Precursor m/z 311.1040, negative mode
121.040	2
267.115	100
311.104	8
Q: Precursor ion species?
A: [M-H]-
Q: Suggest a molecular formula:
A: C17H16N2O4
Q: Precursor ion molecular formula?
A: C17H15N2O4-
Q: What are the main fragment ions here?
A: 267.115 C16H15N2O2-
Q: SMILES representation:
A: c12ccccc1C(NC(=O)c1ccc(C(=O)O)nc1)CCCO2
Q: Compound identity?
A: 5-[(2,3,4,5-tetrahydro-1-benzoxepin-5-yl)carbamoyl]pyridine-2-carboxylic acid
Q: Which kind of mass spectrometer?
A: Bruker timsTOF Pro 2
Q: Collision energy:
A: 20 eV
Q: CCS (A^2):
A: 174.0
